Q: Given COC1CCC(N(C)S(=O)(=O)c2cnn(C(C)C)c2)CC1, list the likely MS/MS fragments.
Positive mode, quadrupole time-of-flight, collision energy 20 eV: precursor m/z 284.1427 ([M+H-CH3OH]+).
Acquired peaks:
Minor, up to 5%: 81.0707 [C6H9+],242.0961 [C10H16N3O2S+],216.0812 [C8H14N3O2S+] | Moderate, 5 to 30%: 204.0806 [C7H14N3O2S+],130.9918 [C3H3N2O2S+],110.0970 [C7H12N+],175.0334 | Major, over 30%: 173.0378 [C6H9N2O2S+],284.1432 [C13H22N3O2S+]
Ion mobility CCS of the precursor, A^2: 162.0
